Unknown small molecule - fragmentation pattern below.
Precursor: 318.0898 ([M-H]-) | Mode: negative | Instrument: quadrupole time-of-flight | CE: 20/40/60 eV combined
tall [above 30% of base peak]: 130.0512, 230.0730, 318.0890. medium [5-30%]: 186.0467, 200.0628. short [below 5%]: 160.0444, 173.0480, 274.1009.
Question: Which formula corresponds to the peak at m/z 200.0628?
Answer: C11H7FN3-
Question: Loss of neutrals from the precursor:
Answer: CO2 (carbon dioxide) to 274.1009
Question: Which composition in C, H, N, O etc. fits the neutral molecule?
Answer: C15H14FN3O4
Question: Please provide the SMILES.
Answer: O=C(O)C1CN(C(=O)c2c[nH]nc2-c2ccc(F)cc2)CCO1
